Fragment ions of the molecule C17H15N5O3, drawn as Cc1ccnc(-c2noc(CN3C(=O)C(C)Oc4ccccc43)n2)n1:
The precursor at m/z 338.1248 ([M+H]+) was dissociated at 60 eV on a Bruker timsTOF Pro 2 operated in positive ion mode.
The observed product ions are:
148.0761, 99; 120.0569, 254; 120.0449, 999; 103.0548, 116; 94.0517, 116; 93.0453, 221; 93.0341, 116; 77.0397, 129
